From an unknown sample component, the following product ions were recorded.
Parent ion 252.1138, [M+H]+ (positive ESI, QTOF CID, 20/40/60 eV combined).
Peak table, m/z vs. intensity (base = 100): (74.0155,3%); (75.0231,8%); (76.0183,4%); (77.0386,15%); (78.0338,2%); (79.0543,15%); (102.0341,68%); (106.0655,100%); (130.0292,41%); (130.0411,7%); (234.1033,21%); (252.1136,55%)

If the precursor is [M+H]+, then M = 252.1138 - 1.0073 = 251.1065 Da.
At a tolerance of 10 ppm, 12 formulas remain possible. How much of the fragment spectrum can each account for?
C12H14FN3O2 -1.9 ppm, 90%
C15H13N3O +2.6 ppm, 98%
C13H18NO2P -4.0 ppm, 90%
C14H18ClNO -4.7 ppm, 76%
C8H10FN9 +8.8 ppm, 76%
Highest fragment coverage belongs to C15H13N3O, which deviates by +2.6 ppm and has RDBE 11.
Peak-by-peak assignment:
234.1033 C15H12N3+, loss of water (H2O)
130.0292 C8H4NO+, loss of C7H10N2
106.0655 C7H8N+, loss of C8H6N2O
102.0341 C7H4N+, loss of C8H10N2O
77.0386 C6H5+, loss of C9H9N3O; phenyl
Fragments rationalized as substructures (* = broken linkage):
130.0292 *C(=O)c1cccc(C#N)c1
106.0655 *Cc1ncccc1C
102.0341 *c1cccc(C#N)c1
77.0386 *c1cccc(*)c1
Taken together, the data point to c1cnc(CNC(=O)c2cccc(C#N)c2)c(C)c1 (C15H13N3O).
